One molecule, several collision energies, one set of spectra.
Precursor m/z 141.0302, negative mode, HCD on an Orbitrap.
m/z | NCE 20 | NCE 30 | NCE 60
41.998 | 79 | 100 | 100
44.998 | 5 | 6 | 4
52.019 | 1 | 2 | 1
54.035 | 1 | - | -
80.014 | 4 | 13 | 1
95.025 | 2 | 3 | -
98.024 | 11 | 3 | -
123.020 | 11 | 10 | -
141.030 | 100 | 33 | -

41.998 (CNO-) becomes the base peak at high energy, while 141.030 (C5H5N2O3-) holds that role at low energy.
ADDUCT	[M-H]-
FRAGMENTS	123.020 C5H3N2O2-; 41.998 CNO-
FORMULA	C5H6N2O3
NAME	5-Hydroxymethyluracil
SMILES	O=c1[nH]cc(CO)c(=O)[nH]1
